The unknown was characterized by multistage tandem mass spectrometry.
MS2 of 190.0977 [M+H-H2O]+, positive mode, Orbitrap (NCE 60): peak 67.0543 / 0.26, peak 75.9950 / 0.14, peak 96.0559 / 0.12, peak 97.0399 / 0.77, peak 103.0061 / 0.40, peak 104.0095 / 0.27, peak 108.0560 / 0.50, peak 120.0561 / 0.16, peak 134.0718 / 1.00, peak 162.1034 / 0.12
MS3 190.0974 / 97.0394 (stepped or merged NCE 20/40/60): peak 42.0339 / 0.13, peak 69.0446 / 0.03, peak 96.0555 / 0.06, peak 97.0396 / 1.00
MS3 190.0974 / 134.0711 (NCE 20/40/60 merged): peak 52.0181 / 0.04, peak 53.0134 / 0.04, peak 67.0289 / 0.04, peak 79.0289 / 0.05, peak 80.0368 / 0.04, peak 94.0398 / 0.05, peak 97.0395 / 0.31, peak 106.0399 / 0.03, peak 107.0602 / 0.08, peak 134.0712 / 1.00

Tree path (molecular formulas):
C10H12N3O+, minus C3H4O gives C7H8N3+
formula: C10H13N3O2
smiles: n1cccnc1N1CCCC(C(=O)O)C1
